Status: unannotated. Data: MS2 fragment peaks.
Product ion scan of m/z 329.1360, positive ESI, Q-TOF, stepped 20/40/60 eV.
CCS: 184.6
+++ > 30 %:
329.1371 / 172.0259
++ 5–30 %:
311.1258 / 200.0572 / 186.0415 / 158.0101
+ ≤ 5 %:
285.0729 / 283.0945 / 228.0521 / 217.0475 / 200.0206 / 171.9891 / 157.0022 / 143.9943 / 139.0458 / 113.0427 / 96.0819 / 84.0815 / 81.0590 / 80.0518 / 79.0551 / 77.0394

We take [M+H]+, so the intact neutral weighs 329.1360 - 1.0073 = 328.1287 Da.
The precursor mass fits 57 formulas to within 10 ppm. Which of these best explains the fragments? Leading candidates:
C15H24N2O2S2 +2.4 ppm, 97%
C14H20N2O7 +5.1 ppm, 93%
C8H21FN8OS2 +7.1 ppm, 94%
Final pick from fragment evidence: C15H24N2O2S2, at +2.4 ppm, RDBE 5.
Product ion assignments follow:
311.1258 C15H23N2OS2+, loss of water (H2O)
200.0572 C9H14NS2+, loss of C6H11NO2
186.0415 C8H12NS2+, loss of C7H13NO2
172.0259 C7H10NS2+, loss of C8H15NO2
158.0101 C6H8NS2+, loss of C9H17NO2
Explained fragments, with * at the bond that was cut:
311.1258 *C(CNC(=O)C(CC)c1sc(SCC)nc1C)C1CC1
200.0572 *C(CC)c1sc(SCC)nc1C
158.0101 *c1sc(SCC)nc1C
The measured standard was N-(2-cyclopropyl-2-hydroxyethyl)-2-[2-(ethylsulfanyl)-4-methyl-1,3-thiazol-5-yl]butanamide (C15H24N2O2S2), SMILES CCSc1nc(C)c(C(CC)C(=O)NCC(O)C2CC2)s1.
